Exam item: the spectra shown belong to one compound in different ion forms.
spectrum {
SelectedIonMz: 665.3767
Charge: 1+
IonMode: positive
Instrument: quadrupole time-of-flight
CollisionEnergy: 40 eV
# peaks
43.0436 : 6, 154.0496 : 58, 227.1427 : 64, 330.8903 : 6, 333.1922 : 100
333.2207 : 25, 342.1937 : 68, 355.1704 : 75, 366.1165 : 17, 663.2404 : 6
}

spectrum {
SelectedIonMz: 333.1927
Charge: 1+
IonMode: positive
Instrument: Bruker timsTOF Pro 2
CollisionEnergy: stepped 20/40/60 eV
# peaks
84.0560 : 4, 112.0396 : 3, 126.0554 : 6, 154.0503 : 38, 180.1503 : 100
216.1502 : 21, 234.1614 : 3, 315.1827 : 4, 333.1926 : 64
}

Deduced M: 332.1847 from 665.3767 as [2M+H]+; 332.1854 from 333.1927 as [M+H]+.
- Which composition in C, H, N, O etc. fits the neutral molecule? C17H24N4O3
- Which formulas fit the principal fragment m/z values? from the [M+H]+ precursor, 315.1827 C17H23N4O2+, 216.1502 C13H18N3+, 180.1503 C10H18N3+, 154.0503 C7H8NO3+, 126.0554 C6H8NO2+
- Structure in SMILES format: O=C(CCN1C(=O)CCC1=O)Nc1cc(CC2CCCCC2)n[nH]1
